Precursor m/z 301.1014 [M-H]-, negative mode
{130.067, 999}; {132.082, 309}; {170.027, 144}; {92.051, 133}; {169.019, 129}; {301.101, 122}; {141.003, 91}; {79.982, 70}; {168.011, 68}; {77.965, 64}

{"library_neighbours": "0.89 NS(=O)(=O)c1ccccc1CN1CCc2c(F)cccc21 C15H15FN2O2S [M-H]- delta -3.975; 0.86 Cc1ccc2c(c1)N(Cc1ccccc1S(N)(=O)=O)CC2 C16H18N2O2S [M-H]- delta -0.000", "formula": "C16H18N2O2S", "fragments": "170.027 C7H8NO2S-; 169.019 C7H7NO2S-; 141.003 C6H5O2S-; 132.082 C9H10N-; 130.067 C9H8N-; 79.982 H2NO2S-; 77.965 NO2S-", "smiles": "Cc1cccc2c1N(Cc1ccccc1S(N)(=O)=O)CC2", "name": "2-[(7-methyl-2,3-dihydro-1H-indol-1-yl)methyl]benzene-1-sulfonamide", "instrument": "Bruker timsTOF Pro 2", "collision_energy": "40 eV", "ccs": "172.3"}
